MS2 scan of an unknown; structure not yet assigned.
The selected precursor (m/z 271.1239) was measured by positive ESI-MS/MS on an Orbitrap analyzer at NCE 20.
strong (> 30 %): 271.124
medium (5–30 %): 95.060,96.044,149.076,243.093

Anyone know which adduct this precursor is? [M+H]+
What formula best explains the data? C16H15FN2O
Deduced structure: O=C(Nc1ccncc1)C1(c2ccc(F)cc2)CCC1
